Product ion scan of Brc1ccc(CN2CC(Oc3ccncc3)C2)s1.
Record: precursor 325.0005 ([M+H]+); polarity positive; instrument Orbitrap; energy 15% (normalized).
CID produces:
174.9211 1.00; 229.9633 0.34; 269.9583 0.21; 325.0001 0.08
